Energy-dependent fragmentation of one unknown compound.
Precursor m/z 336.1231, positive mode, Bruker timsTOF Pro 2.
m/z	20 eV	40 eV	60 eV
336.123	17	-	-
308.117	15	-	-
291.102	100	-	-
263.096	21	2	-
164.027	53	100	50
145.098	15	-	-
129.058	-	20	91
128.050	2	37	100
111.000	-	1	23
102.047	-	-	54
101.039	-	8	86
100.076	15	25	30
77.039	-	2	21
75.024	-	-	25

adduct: [M+H]+
fragments: 291.102 C14H16ClN4O+, 145.098 C6H13N2O2+, 111.000 C6H4Cl+, 100.076 C5H10NO+, 77.039 C6H5+, 75.024 C6H3+
formula: C15H18ClN5O2
smiles: CC1OCCN(Cc2cn(-c3ccc(Cl)cc3)nn2)C1C(N)=O
name: (2R,3S)-4-{[1-(4-chlorophenyl)-1H-1,2,3-triazol-4-yl]methyl}-2-methylmorpholine-3-carboxamide
